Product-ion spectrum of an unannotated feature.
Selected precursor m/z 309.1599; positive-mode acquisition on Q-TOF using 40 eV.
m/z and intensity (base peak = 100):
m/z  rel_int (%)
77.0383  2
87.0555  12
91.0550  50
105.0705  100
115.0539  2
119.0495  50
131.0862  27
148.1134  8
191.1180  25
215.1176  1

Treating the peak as [M+H]+ leaves a neutral of 309.1599 - 1.0073 = 308.1526 Da.
Formula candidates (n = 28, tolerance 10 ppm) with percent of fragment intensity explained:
C19H20N2O2 +0.5 ppm, 100%
C12H20N8S -1.8 ppm, 100%
C15H16N8 +9.2 ppm, 100%
C19H20N2O2 and C15H16N8 explain the fragments about equally well. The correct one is C19H20N2O2 (+0.5 ppm, RDBE 11).
Peak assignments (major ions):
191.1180 C11H15N2O+, loss of C8H6O
131.0862 C10H11+, loss of C9H10N2O2
119.0495 C8H7O+, loss of C11H14N2O
105.0705 C8H9+, loss of C11H12N2O2
91.0550 C7H7+, loss of C12H14N2O2; benzyl/tropylium
It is N-(2,3-dihydro-1-benzofuran-3-yl)-2,3,4,5-tetrahydro-1H-2-benzazepine-2-carboxamide, C19H20N2O2; SMILES string O=C(NC1COc2ccccc21)N1CCCc2ccccc2C1.
The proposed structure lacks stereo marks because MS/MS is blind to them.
